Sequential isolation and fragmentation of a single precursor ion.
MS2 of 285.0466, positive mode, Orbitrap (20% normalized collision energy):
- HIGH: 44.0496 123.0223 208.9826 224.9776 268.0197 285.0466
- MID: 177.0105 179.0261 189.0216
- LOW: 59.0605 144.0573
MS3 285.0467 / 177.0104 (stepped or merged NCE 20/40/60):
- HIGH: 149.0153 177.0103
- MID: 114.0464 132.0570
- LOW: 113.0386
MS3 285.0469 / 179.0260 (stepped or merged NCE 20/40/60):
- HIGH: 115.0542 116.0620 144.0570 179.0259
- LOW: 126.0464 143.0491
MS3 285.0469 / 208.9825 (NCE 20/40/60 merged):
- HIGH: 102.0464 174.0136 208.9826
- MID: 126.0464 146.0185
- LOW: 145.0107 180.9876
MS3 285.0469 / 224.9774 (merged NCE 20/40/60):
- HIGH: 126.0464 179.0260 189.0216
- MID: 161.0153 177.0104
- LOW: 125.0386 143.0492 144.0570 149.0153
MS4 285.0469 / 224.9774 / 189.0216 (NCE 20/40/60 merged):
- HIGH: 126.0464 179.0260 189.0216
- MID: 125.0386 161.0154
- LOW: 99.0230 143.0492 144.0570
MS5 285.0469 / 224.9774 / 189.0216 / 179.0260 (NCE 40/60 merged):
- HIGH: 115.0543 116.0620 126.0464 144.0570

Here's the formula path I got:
C12H14ClN2O2S+, minus C2H8N2O gives C10H6ClOS+
C12H14ClN2O2S+, minus C2H8N2 gives C10H6ClO2S+
Which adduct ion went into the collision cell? [M+H]+
Elemental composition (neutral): C12H13ClN2O2S
Structure, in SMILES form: NCCNS(=O)(=O)c1cccc2c(Cl)cccc12
